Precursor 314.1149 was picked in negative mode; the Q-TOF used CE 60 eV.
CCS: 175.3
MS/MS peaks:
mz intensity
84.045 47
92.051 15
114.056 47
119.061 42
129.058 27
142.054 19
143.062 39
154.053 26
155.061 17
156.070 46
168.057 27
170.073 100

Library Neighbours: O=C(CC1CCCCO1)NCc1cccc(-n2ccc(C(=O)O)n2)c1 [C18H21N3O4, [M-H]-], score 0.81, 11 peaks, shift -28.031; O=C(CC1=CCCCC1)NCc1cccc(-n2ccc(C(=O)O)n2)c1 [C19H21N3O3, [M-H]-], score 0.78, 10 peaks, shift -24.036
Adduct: [M-H]-
Formula: C16H17N3O4
Fragments: 170.073 C10H8N3-, 156.070 C10H8N2-, 143.062 C9H7N2-, 114.056 C5H8NO2-, 84.045 C4H6NO-
Groups: carboxylic acid, amide, benzene ring, pyrazole
Smiles: C1CCOC1C(=O)NCc1cccc(-n2ccc(C(=O)O)n2)c1
